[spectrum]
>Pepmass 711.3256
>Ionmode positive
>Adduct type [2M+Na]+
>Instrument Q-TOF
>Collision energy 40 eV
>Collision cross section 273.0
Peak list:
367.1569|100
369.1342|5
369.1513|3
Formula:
C18H24N4OS
Identify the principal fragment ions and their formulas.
367.1569 C18H24N4NaOS+
